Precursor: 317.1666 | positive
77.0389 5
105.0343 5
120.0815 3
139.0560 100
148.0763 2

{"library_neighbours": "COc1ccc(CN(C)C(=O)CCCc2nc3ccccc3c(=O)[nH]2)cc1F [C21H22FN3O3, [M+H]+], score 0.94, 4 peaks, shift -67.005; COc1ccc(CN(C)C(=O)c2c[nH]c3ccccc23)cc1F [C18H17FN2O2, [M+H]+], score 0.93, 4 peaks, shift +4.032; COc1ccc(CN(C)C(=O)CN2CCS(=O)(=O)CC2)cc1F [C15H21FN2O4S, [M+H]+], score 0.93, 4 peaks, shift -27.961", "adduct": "[M+H]+", "candidate_formulas": "C20H25ClO (-0.2 ppm), C18H21FN2O2 (+2.0 ppm), C16H26FO3P (-3.3 ppm); 33 CHNOPSFCl formulas within 10 ppm", "formula": "C18H21FN2O2", "fragments": "139.0560 C8H8FO+; 77.0389 C6H5+", "groups": "amide, methoxy, aniline nitrogen, benzene ring, aryl fluoride", "smiles": "COc1ccc(CN(C)C(=O)c2cccc(N(C)C)c2)cc1F", "name": "3-(dimethylamino)-N-[(3-fluoro-4-methoxyphenyl)methyl]-N-methylbenzamide", "instrument": "Bruker timsTOF Pro 2", "collision_energy": "40 eV", "ccs": "178.6"}
